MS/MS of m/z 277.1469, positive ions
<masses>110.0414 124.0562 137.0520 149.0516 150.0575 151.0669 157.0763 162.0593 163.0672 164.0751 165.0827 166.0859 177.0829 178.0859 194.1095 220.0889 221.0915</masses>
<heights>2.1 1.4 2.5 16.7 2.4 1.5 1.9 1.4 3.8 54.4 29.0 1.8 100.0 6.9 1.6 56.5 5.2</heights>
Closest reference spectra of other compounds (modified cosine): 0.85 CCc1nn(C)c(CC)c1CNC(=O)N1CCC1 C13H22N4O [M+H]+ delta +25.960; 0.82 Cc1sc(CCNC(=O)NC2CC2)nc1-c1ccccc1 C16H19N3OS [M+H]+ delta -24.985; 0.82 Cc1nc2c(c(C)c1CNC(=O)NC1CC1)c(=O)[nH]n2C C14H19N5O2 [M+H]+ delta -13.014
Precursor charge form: [M+H]+
Molecular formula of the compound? C14H17FN4O
Note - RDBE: 8
Which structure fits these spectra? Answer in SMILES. Cn1c(CCNC(=O)NC2CC2)nc2c(F)cccc21
Instrument: Bruker timsTOF Pro 2
CE: 40 eV
